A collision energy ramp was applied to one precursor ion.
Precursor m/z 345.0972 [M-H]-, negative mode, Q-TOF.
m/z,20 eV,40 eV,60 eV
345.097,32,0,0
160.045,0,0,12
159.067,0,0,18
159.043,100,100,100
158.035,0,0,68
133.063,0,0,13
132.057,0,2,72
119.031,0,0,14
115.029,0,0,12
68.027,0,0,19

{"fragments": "159.067 C8H7N4-; 159.043 C8H6F3-; 68.027 C2H2N3-", "formula": "C17H13F3N4O", "smiles": "FC(F)(F)c1ccccc1CC(=O)Nc1cccc(-n2cnnc2)c1"}
